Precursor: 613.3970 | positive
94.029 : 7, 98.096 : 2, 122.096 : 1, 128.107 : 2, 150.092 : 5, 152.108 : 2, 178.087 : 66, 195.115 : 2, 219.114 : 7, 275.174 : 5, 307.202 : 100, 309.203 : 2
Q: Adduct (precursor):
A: [2M+H]+
Q: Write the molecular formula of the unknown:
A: C17H26N2O3
Q: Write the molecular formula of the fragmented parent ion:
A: C34H53N4O6+
Q: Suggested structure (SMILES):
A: c1c(C(=O)N2CCC(COC)CC2)cc(O)nc1CC(C)C
Q: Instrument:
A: Bruker timsTOF Pro 2
Q: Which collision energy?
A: 60 eV
Q: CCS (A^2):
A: 264.1
